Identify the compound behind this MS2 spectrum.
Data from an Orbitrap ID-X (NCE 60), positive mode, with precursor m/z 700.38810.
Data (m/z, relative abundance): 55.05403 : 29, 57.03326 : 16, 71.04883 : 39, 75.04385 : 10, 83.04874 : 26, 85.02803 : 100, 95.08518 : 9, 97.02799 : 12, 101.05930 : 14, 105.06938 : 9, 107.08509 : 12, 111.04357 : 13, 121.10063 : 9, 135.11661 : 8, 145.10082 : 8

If [M+NH4]+ is correct, the neutral compound is 700.38810 - 18.0338 = 682.3543 Da.
A 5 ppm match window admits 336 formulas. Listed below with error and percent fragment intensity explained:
C36H56Cl2F4O3 0.0 ppm, 100%
C33H53F3O11 +0.4 ppm, 100%
C39H54O8S +0.5 ppm, 100%
C35H54O13 -3.2 ppm, 100%
Candidate C35H54O13 preferred (-3.2 ppm, RDBE 9); candidates such as C33H53F3O11 achieve the same coverage only with more heteroatom kinds.
Peak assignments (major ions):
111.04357 C6H7O2+, loss of C29H51NO11
107.08509 C8H11+, loss of C27H47NO13
101.05930 C5H9O2+, loss of C30H49NO11
97.02799 C5H5O2+, loss of C30H53NO11
85.02803 C4H5O2+, loss of C31H53NO11
83.04874 C5H7O+, loss of C30H51NO12
71.04883 C4H7O+, loss of C31H51NO12
57.03326 C3H5O+, loss of C32H53NO12
55.05403 C4H7+, loss of C31H51NO13
Proposed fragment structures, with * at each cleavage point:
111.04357 *CC(*)C1=CC(=O)OC1
97.02799 *C(*)C1=CC(=O)OC1
85.02803 *C1=CC(=O)OC1
57.03326 *C(C)C(*)O
Match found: C35H54O13 / CC1OC(OC2CCC3(C)C(CCC4C3CCC3(C)C(C5=CC(=O)OC5)CCC43O)C2)C(OC2OC(CO)C(O)C(O)C2O)C(O)C1O
npclassifier: Terpenoids; Steroids
Occurrence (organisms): Digitalis lanata
